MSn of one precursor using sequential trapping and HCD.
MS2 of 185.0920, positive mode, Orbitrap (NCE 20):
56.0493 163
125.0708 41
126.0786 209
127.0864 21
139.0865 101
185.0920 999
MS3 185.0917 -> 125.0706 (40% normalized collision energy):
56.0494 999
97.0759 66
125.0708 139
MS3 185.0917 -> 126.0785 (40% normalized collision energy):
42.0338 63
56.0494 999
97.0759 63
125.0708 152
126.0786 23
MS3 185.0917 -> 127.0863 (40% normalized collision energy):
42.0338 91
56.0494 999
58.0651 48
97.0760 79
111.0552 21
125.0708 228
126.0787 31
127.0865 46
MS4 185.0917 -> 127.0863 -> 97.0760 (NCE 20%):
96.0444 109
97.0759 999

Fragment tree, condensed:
C8H13N2O3+ -(C2H4O2)-> C6H9N2O+
C8H13N2O3+ -(C2H3O2)-> C6H10N2O+
C8H13N2O3+ -(C2H2O2)-> C6H11N2O+ -(CH2O)-> C5H9N2+
Which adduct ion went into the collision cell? [M+H]+
Anyone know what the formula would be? C8H12N2O3
Which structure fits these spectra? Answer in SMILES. Cc1nn(C)c(C)c1OCC(=O)O
